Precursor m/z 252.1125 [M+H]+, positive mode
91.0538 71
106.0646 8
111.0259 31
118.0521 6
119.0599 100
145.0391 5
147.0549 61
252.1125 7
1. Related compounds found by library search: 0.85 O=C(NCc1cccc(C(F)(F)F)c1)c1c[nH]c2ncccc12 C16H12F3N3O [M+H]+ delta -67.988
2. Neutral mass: 251.1059
3. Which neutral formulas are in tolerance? C7H17N5O3S (+0.1 ppm), C7H14F5N3O (-1.9 ppm), C15H13N3O (-2.5 ppm), C7H15ClFN7 (-3.7 ppm); 6 CHNOPSFCl formulas within 5 ppm
4. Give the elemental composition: C15H13N3O
5. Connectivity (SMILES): O=C(NCc1ccccc1)c1c[nH]c2ncccc12
6. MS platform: Orbitrap ID-X
7. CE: 45% (normalized)
